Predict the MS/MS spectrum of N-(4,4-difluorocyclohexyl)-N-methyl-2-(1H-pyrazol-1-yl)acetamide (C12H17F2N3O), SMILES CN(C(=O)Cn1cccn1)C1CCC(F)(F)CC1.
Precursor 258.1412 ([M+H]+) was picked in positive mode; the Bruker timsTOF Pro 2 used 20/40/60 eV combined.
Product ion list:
79.0551: 8
81.0456: 47
99.0612: 15 C6H8F+
122.0721: 13
140.0826: 57 C6H10N3O+
238.1356: 38 C12H17FN3O+
258.1421: 100 C12H18F2N3O+
Collision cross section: 158.4
